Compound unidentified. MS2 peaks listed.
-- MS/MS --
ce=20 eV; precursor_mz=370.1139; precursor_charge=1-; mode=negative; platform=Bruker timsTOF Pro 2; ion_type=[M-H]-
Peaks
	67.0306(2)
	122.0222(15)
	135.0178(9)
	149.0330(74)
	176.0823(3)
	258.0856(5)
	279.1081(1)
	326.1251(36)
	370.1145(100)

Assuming [M-H]-, subtracting the adduct gives 370.1139 + 1.0073 = 371.1212 Da for the neutral.
Taking C15H16F3N5O3 from the 98 candidates at 10 ppm (+1.8 ppm error, RDBE 9).
Formulas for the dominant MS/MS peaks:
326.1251 C14H15F3N5O-, loss of carbon dioxide (CO2)
258.0856 C11H11F3N3O-, loss of C4H4N2O2
149.0330 C5H4F3N2-, loss of C10H11N3O3
135.0178 C4H2F3N2-, loss of C11H13N3O3
Substructures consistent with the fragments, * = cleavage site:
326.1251 *c1cnn(C2CCN(C(=O)c3c(C(F)(F)F)cnn3C)CC2)c1
258.0856 *C1CCN(C(=O)c2c(C(F)(F)F)cnn2C)CC1
149.0330 *c1c(C(F)(F)F)cnn1C
135.0178 *c1c(C(F)(F)F)cnn1*
Hence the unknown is c1nn(C)c(C(=O)N2CCC(n3cc(C(=O)O)cn3)CC2)c1C(F)(F)F, corresponding to C15H16F3N5O3.
